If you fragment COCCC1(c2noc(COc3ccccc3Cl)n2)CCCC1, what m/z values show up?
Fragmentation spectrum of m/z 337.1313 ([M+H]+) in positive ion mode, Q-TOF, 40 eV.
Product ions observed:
67.055, 0.063 / 77.039, 0.125 / 93.071, 0.112 / 95.086, 0.322 / 108.069, 0.108 / 109.076, 0.098 / 111.000, 0.092 / 113.016, 0.190 / 120.081, 0.067 / 121.077, 0.166 / 122.086, 0.104 / 135.092, 0.701 / 137.073, 0.060 / 137.108, 0.342 / 141.011, 0.226 / 149.072, 0.061 / 149.108, 0.084 / 150.115, 0.085 / 177.103, 0.067 / 178.111, 1.000
CCS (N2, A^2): 174.9
